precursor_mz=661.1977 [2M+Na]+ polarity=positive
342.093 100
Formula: C14H16F3NO4
Instrument: Bruker timsTOF Pro 2
Collision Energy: 20 eV
Ccs: 225.4
